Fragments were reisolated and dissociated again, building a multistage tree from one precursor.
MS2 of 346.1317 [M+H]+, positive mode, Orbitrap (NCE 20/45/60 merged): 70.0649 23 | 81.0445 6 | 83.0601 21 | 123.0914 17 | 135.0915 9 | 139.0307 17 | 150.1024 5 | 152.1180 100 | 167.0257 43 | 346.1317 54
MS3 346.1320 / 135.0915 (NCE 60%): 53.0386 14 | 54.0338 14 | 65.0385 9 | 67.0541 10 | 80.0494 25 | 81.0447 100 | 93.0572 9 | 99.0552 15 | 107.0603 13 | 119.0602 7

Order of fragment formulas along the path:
C18H21ClN3O2+, minus C10H10ClNO2 gives C8H11N2+
- Give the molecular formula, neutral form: C18H20ClN3O2
- Proposed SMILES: O=C(Cc1cc(Cl)cc2c1OCC2)N1CCCC(c2ccn[nH]2)C1
